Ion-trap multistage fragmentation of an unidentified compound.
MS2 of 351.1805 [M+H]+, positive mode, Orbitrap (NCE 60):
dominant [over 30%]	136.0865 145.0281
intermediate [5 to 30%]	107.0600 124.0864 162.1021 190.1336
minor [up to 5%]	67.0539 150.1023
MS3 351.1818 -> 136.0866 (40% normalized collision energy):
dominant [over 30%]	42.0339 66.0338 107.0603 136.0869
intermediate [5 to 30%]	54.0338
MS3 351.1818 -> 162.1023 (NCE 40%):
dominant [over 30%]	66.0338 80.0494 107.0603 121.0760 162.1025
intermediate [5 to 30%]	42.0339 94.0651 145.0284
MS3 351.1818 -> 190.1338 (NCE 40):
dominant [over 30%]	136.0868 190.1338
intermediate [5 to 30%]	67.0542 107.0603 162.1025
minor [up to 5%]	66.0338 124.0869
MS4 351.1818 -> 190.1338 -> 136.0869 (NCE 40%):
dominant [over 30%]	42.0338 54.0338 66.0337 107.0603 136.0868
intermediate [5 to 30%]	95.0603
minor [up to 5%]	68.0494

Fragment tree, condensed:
C20H23N4O2+ -(C13H13NO2)-> C7H10N3+
C20H23N4O2+ -(C11H11NO2)-> C9H12N3+
C20H23N4O2+ -(C9H7NO2)-> C11H16N3+ -(C4H6)-> C7H10N3+
{"formula": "C20H22N4O2", "smiles": "Cc1cc(N2CCC(NC(=O)c3cc4ccccc4o3)CC2)nc(C)n1"}
